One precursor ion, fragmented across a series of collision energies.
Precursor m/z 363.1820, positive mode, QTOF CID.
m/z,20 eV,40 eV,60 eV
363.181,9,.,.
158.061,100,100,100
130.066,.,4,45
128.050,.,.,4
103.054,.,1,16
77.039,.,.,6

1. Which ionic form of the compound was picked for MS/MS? [M+H]+
2. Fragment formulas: 158.061 C10H8NO+, 130.066 C9H8N+
3. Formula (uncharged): C21H22N4O2
4. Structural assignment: Cn1cc(C(=O)N2CCC(C(=O)Nc3ccccn3)CC2)c2ccccc21
